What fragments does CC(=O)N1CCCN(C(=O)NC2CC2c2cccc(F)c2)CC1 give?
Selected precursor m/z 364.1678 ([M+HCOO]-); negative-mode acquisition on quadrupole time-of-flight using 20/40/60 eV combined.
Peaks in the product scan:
70.0662:3[C4H8N-] 141.1031:58[C7H13N2O-] 176.0519:29[C10H7FNO-] 176.0878:3 318.1625:100[C17H21FN3O2-]
